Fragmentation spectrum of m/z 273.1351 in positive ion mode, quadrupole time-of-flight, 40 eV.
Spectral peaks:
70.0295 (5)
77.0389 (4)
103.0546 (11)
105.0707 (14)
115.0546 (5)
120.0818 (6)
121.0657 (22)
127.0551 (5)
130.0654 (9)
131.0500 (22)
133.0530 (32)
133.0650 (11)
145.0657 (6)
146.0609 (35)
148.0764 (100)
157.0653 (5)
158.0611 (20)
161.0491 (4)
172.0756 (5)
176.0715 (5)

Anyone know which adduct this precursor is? [M+H]+
Formula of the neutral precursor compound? C14H16N4O2
What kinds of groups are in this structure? amide; phenol; benzene ring
Resolved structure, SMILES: CCn1nncc1C(=O)N1CCc2ccc(O)cc2C1
Putative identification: 2-(1-ethyl-1H-1,2,3-triazole-5-carbonyl)-1,2,3,4-tetrahydroisoquinolin-7-ol
